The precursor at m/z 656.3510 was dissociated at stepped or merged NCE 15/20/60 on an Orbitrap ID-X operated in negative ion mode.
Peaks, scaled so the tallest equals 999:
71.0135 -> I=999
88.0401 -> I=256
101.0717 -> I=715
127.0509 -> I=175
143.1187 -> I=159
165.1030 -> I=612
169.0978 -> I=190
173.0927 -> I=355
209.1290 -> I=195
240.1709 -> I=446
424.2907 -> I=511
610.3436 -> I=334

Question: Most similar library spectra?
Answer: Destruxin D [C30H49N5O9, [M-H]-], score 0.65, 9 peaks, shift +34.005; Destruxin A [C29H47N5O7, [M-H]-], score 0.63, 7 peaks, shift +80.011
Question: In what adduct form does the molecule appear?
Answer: [M+HCOO]-
Question: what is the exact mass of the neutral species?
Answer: 611.3530
Question: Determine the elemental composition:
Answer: C29H49N5O9
Question: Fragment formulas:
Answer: 610.3436 C29H48N5O9-
Question: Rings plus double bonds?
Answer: 8
Question: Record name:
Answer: Destruxin Ed1
Question: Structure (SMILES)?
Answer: CCC(C)C1NC(=O)C2CCCN2C(=O)C(CC(O)CO)OC(=O)CCNC(=O)C(C)N(C)C(=O)C(C(C)C)N(C)C1=O
Question: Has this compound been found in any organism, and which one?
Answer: Metarhizium anisopliae
